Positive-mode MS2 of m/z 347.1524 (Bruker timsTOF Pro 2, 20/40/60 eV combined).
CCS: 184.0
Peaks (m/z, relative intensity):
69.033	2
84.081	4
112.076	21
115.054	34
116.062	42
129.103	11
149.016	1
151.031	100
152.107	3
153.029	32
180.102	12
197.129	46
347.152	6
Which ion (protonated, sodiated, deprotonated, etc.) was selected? [M+H]+. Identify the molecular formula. C19H23ClN2O2. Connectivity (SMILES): O=C(NC1CCc2cc(Cl)ccc21)C1CCN(C(=O)C2CC2)CC1.
